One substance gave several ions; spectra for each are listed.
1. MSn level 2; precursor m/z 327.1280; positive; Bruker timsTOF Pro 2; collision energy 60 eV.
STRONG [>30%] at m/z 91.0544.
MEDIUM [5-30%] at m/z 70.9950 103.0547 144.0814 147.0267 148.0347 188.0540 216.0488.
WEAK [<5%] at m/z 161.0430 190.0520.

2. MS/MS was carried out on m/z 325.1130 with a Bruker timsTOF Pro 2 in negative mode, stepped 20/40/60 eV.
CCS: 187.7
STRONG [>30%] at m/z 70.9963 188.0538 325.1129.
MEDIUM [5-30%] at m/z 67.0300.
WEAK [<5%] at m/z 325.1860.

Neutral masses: 326.1207 from 327.1280 as [M+H]+; 326.1203 from 325.1130 as [M-H]-.
{"formula": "C17H18N4OS", "fragments": "from the [M-H]- precursor, 188.0538 C11H10NS-; 67.0300 C3H3N2-", "smiles": "c1ccccc1Cc1nc(C)c(C(=O)NCCn2ccnc2)s1"}
